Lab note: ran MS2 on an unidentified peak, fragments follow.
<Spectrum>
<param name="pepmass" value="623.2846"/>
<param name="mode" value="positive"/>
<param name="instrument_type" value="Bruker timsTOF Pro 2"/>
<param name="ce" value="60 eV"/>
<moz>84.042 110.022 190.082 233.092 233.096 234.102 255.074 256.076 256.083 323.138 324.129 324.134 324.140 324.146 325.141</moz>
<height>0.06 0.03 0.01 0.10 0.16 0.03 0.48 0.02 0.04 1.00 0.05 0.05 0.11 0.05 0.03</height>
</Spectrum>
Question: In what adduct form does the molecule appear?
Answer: [2M+Na]+
Question: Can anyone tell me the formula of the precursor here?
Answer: C34H40N4NaO6+
Question: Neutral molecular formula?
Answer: C17H20N2O3
Question: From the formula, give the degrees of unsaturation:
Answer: 9
Question: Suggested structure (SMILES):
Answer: COc1ccc(N(C(=O)c2cc(C)no2)C(C)C2CC2)cc1
